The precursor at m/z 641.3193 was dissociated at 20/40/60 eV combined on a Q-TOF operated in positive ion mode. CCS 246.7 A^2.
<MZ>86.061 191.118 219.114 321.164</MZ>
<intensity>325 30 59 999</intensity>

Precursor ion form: [2M+H]+. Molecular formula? C17H24N2O2S. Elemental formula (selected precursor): C34H49N4O4S2+. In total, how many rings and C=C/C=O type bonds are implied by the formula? 7. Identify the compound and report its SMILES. C1(SCc2cccc(NC(=O)C3COCCN3)c2)CCCC1.
